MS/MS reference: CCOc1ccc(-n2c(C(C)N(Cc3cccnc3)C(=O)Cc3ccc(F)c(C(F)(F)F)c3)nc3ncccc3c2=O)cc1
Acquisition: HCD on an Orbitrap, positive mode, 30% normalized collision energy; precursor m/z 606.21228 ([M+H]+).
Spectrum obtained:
strong (>30%): 268.10803 [C15H14N3O2+] 135.09131 [C8H11N2+]
weak (<5%): 402.19244 [C23H24N5O2+] 296.13956 [C17H18N3O2+]
